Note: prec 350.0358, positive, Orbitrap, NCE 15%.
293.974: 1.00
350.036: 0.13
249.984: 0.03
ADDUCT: [M+H]+
FORMULA: C11H16IN3O2
FRAGMENTS: 293.974 C7H9IN3O2+
SMILES: CC(C)(C)OC(=O)N1CCc2nc(I)[nH]c2C1
